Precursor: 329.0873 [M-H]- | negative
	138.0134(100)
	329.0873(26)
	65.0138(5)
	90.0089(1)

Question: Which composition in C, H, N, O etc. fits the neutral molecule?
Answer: C16H15FN4OS
Question: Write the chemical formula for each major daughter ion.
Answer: 138.0134 C5H4N3S-, 65.0138 C3HN2-
Question: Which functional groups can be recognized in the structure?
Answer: nitrile, urea, benzene ring, aryl fluoride
Question: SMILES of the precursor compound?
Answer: c1(C)nsc(NC(=O)NC2CC(c3ccc(F)cc3)C2)c1C#N
Question: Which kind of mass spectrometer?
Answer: Bruker timsTOF Pro 2
Question: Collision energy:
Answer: stepped 20/40/60 eV
Question: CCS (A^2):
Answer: 192.4
